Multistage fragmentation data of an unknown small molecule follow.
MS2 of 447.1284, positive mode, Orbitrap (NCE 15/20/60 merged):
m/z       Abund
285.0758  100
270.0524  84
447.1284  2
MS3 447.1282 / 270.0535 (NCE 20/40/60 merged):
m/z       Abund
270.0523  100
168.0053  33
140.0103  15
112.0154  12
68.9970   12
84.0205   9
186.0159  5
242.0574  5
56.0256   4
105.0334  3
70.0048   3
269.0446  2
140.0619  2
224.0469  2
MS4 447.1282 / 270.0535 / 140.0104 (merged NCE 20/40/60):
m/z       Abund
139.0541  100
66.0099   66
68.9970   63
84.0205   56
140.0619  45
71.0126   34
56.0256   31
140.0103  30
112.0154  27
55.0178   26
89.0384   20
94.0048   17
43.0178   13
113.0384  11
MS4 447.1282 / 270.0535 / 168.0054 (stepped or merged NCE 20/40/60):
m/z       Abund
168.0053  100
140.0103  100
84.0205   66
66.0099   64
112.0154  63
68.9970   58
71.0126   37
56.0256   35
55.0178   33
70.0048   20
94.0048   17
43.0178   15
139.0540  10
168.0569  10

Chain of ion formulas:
C22H23O10+, minus C7H13O5 gives C15H10O5+
Which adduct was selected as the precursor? [M+H]+
Which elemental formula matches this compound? C22H22O10
Library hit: Oroxylin 7-O-glucoside
Canonical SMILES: COc1c(OC2OC(CO)C(O)C(O)C2O)cc2oc(-c3ccccc3)cc(=O)c2c1O
